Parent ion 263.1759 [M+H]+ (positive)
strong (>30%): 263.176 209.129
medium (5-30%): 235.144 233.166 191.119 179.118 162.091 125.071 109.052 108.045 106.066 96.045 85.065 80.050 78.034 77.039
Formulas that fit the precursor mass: C8H22N8S (-0.7 ppm), C15H22N2O2 (+1.9 ppm), C13H27O3P (-4.4 ppm), C14H27ClO2 (-5.1 ppm), C8H19FN8O (+7.8 ppm); 7 CHNOPSFCl formulas within 10 ppm. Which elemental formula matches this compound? C15H22N2O2. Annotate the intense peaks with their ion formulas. 235.144 C13H19N2O2+, 209.129 C11H17N2O2+, 179.118 C10H15N2O+, 125.071 C6H9N2O+, 106.066 C7H8N+, 96.045 C5H6NO+, 85.065 C5H9O+, 80.050 C5H6N+. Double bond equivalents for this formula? 6. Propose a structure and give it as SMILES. CC1OCCC1NCc1ccnc(OC2CCC2)c1. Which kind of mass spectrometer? Bruker timsTOF Pro 2. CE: 20/40/60 eV combined. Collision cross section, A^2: 171.3.
